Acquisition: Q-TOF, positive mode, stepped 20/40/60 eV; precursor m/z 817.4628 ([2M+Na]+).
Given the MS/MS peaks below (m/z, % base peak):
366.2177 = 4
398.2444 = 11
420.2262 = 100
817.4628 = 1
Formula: C23H31N3O3
Fragments: 420.2262 C23H31N3NaO3+; 366.2177 C22H28N3O2+
Smiles: CCc1cccc2c(C3CCN(C(=O)C4CCCN(C(=O)OC)C4)CC3)c[nH]c12
